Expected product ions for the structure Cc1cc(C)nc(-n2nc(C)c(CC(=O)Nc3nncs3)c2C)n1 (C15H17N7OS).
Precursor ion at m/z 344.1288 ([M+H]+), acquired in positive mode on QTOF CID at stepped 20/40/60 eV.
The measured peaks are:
107.061 4
174.103 17
188.119 4
198.103 3
199.099 2
200.107 3
215.130 26
243.125 100
344.130 28
CCS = 185.6
